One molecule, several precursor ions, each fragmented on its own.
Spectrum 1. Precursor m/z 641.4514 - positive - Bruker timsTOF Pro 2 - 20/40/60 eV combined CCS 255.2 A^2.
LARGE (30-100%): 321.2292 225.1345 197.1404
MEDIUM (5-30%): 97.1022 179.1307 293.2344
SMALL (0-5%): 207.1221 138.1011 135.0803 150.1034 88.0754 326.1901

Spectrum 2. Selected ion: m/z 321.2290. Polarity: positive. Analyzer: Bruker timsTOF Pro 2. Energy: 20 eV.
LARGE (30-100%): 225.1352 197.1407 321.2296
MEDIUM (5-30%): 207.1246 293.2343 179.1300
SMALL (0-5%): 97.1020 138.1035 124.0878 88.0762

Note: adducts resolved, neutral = 320.2221 from 641.4514 as [2M+H]+; 320.2217 from 321.2290 as [M+H]+.
1. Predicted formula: C17H28N4O2
2. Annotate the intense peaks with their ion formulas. from the [M+H]+ precursor, 293.2343 C16H29N4O+, 225.1352 C10H17N4O2+, 207.1246 C10H15N4O+, 197.1407 C9H17N4O+, 179.1300 C9H15N4+
3. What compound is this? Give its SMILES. O=C1CN(CCOC2CCCCCC2)CCN1c1cnn(C)c1
